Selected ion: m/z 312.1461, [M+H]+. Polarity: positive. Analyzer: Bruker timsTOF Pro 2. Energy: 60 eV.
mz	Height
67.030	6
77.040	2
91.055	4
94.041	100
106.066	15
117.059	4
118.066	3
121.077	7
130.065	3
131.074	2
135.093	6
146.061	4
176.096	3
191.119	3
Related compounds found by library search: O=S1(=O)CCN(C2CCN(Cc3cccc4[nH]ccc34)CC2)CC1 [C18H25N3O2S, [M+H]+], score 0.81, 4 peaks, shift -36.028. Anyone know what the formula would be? C16H17N5O2. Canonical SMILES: Cc1cc(NC(=O)c2nccnc2N)ccc1N1CCCC1=O.
